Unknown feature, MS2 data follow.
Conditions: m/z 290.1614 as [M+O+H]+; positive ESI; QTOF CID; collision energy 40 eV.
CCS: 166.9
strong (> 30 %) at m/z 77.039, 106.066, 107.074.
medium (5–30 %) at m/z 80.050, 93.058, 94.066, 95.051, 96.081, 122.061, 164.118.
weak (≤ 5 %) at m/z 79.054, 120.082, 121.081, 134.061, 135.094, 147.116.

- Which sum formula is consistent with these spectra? C14H19N5O
- Identify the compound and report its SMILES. Cc1cncc(CN2CCC(O)(Cn3ccnn3)C2)c1
